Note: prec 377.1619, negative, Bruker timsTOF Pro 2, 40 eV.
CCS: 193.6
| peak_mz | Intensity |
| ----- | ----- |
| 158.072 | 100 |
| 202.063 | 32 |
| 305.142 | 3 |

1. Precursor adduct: [M-H]-
2. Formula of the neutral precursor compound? C21H22N4O3
3. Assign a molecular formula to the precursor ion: C21H21N4O3-
4. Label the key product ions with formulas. 305.142 C18H17N4O-; 202.063 C10H8N3O2-; 158.072 C9H8N3-
5. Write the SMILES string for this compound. Cc1nc(-c2cccc(C(=O)OC(C)C(=O)NC(C)c3ccccc3)c2)n[nH]1
6. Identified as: 1-[(1-phenylethyl)carbamoyl]ethyl 3-(5-methyl-1H-1,2,4-triazol-3-yl)benzoate
